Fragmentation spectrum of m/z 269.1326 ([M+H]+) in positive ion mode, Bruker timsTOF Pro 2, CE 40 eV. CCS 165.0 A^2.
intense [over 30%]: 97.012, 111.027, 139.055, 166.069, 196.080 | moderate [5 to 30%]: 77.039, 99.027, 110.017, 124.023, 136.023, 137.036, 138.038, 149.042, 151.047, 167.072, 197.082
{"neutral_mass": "268.1245", "precursor_ion": "C13H21N2O2S+", "fragments": "196.080 C10H14NOS+, 166.069 C9H12NS+, 138.038 C7H8NS+, 111.027 C6H7S+, 97.012 C5H5S+", "formula": "C13H20N2O2S", "rdbe": "5", "groups": "amide, tertiary amine, morpholine, thiophene", "smiles": "CNC(=O)CCN1CC(C)OC(c2ccsc2)C1"}
